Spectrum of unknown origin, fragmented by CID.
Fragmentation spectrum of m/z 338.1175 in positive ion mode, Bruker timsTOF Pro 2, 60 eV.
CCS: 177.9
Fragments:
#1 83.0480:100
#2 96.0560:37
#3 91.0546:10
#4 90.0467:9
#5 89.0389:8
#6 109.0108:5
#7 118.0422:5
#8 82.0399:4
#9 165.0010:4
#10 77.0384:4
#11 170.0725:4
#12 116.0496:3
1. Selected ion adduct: [M+H]+
2. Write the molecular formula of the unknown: C15H19N3O4S
3. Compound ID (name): methyl 2-methyl-3-[(1-propyl-1H-pyrazol-5-yl)sulfamoyl]benzoate
4. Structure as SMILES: CCCn1nccc1NS(=O)(=O)c1cccc(C(=O)OC)c1C
